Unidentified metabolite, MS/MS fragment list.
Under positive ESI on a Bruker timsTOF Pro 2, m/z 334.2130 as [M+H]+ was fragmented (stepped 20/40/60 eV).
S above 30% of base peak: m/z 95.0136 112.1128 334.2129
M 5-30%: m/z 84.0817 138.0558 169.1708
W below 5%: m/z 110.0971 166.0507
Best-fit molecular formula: C18H27N3O3
Output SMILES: CCN1CCC(N(C(=O)C(C)NC(=O)c2ccoc2)C2CC2)CC1
Which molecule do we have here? N-cyclopropyl-N-(1-ethylpiperidin-4-yl)-2-[(furan-3-yl)formamido]propanamide
